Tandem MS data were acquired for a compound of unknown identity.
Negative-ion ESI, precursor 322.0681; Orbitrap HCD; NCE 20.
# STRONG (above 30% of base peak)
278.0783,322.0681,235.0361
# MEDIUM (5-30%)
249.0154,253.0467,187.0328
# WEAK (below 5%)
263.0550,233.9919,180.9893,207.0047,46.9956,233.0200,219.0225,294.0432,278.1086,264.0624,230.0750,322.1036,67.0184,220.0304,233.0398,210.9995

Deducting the [M-H]- adduct from the precursor gives 322.0681 + 1.0073 = 323.0754 Da.
5 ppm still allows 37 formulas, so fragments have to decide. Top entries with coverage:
C13H19ClFNO3S -1.4 ppm, 96%
C14H17N3O2S2 -2.6 ppm, 98%
C8H16F3N3O5S -2.8 ppm, 98%
C10H14FN3O8 -3.5 ppm, 93%
Coverage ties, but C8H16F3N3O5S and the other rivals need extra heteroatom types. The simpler C14H17N3O2S2 is right (-2.6 ppm; RDBE 8).
Proposed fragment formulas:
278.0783 C13H16N3S2-, loss of carbon dioxide (CO2)
249.0154 C11H9N2OS2-, loss of C3H7NO
235.0361 C11H11N2S2-, loss of C3H5NO2
233.9919 C10H6N2OS2-, loss of C4H10NO
207.0047 C9H7N2S2-, loss of C5H9NO2
187.0328 C10H7N2S-, loss of C4H9NO2S
180.9893 C7H5N2S2-, loss of C7H11NO2
Best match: CSc1nc(N(C)CC(=O)O)c2c3c(sc2n1)CCCC3 [C14H17N3O2S2]
